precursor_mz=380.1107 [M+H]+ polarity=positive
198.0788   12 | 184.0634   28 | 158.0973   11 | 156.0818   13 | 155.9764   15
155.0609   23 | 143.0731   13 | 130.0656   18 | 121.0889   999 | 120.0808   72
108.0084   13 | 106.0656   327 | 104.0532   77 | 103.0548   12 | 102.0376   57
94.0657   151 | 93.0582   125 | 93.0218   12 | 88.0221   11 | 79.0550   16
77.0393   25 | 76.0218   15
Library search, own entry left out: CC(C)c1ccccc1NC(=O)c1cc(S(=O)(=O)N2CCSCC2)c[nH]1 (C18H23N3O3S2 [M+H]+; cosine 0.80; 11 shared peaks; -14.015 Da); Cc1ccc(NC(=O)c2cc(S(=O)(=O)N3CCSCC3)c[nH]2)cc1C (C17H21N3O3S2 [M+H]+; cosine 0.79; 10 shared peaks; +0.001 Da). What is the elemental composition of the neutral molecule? C17H21N3O3S2. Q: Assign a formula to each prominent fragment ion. 121.0889 C8H11N+, 106.0656 C7H8N+, 104.0532 C4H10NS+, 94.0657 C6H8N+, 93.0582 C6H7N+. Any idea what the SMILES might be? CCc1cccc(NC(=O)c2cc(S(=O)(=O)N3CCSCC3)c[nH]2)c1. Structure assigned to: N-(3-ethylphenyl)-4-(thiomorpholine-4-sulfonyl)-1H-pyrrole-2-carboxamide. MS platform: Bruker timsTOF Pro 2. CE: 60 eV. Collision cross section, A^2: 201.3.
